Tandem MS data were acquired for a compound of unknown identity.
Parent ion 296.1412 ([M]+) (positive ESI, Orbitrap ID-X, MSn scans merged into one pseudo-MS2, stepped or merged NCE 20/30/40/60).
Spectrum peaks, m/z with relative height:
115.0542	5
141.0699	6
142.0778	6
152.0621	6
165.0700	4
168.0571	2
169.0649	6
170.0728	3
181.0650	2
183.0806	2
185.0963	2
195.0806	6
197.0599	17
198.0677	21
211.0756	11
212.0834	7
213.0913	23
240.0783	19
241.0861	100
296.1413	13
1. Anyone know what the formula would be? C19H20O3
2. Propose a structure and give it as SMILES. C(C=C(C)C)c1c(O)cc2oc3cc(C)cc(O)c3c2c1C
